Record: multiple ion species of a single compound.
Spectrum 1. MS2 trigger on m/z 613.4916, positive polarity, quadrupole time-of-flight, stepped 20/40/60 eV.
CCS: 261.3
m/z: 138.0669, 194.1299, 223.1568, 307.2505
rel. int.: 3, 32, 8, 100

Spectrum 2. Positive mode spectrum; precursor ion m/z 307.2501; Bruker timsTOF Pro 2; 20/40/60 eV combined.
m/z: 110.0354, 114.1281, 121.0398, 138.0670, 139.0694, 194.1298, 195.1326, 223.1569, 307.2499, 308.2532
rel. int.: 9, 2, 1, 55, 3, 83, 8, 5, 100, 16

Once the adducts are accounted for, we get 306.2422 from 613.4916 as [2M+H]+; 306.2428 from 307.2501 as [M+H]+.
Formula: C17H30N4O
Fragments: from the [M+H]+ precursor, 223.1569 C11H19N4O+; 194.1298 C10H16N3O+; 138.0670 C6H8N3O+
Smiles: CCc1c(NC(=O)N2CC(C)(C)C2(C)C)cnn1CC(C)C
